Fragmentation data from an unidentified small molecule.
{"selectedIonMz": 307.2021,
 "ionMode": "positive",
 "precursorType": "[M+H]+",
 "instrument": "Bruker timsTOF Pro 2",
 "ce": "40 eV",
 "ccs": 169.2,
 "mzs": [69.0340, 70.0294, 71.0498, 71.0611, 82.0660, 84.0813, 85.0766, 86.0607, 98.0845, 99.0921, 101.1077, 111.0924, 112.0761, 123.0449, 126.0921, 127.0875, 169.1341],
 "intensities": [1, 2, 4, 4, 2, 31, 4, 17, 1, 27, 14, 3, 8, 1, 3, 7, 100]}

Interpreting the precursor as [M+H]+ gives M = 307.2021 - 1.0073, i.e. 306.1948 Da.
Tolerance 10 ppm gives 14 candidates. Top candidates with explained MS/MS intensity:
C10H26N8OS -0.7 ppm, 100%
C17H26N2O3 +1.6 ppm, 100%
C14H27FN2O4 -2.2 ppm, 99%
C12H27ClN6O +4.4 ppm, 100%
C11H27N6O2P +4.9 ppm, 99%
Equal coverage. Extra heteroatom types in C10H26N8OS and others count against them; C17H26N2O3 stands (+1.6 ppm, RDBE 6).
Which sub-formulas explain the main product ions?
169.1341 C9H17N2O+, loss of C8H10O2
127.0875 C6H11N2O+, loss of C11H16O2
112.0761 C6H10NO+, loss of C11H17NO2
101.1077 C5H13N2+, loss of C12H14O3
99.0921 C5H11N2+, loss of C12H16O3
86.0607 C4H8NO+, loss of C13H19NO2
84.0813 C5H10N+, loss of C12H17NO3
71.0611 C3H7N2+, loss of C14H20O3
71.0498 C4H7O+, loss of C13H20N2O2
Fragment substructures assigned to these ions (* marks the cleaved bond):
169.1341 *CCCC(=O)N1CCNCC1C
127.0875 *C(=O)N1CCNCC1C
101.1077 *N1CCNCC1C
99.0921 *N1CCNCC1C
Our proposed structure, CCOc1ccccc1OCCCC(=O)N1CCNCC1C, matches the formula C17H26N2O3.
